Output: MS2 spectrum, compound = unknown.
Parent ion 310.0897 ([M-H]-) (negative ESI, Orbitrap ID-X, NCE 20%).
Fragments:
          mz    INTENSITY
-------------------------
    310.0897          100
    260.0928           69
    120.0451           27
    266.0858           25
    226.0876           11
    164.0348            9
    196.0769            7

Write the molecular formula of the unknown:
C15H15F2NO4
Proposed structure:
O=C(O)c1cccc(C(=O)NCC23OCCCC2C3(F)F)c1
